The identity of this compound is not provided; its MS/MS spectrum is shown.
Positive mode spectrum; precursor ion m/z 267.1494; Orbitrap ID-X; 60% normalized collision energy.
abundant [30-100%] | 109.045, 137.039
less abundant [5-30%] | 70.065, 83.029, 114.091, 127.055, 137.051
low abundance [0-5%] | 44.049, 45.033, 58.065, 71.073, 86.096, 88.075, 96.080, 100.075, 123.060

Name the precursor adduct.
[M+H]+
Mass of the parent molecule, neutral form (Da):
266.1431
Precursor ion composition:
C14H20FN2O2+
Identify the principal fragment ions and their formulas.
137.039 C8H6FO+; 114.091 C6H12NO+; 109.045 C7H6F+; 70.065 C4H8N+; 58.065 C3H8N+
Suggest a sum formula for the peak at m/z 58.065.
C3H8N+
For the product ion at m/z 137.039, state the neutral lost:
C6H14N2O
Which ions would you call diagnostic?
109.045 = fluorobenzyl
Give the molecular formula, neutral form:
C14H19FN2O2
What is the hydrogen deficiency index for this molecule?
6
Functional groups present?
amide, tertiary amine, benzene ring, morpholine, aryl fluoride
SMILES:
Cc1cc(C(=O)NCC2CN(C)CCO2)ccc1F
